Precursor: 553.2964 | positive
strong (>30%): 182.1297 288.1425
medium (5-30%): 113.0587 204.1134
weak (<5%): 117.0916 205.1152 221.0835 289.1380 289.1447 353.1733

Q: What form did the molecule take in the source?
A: [2M+Na]+
Q: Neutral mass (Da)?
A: 265.1539
Q: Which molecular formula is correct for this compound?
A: C12H19N5O2
Q: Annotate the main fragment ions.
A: 288.1425 C12H19N5NaO2+; 204.1134 C11H14N3O+; 182.1297 C9H16N3O+
Q: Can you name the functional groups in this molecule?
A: tertiary amine; urea; piperidine
Q: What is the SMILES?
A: o1nc(C)nc1CN1CCCC(N2CCNC2=O)C1
Q: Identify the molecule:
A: 1-{1-[(3-methyl-1,2,4-oxadiazol-5-yl)methyl]piperidin-3-yl}imidazolidin-2-one
Q: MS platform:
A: Bruker timsTOF Pro 2
Q: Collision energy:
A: 20/40/60 eV combined
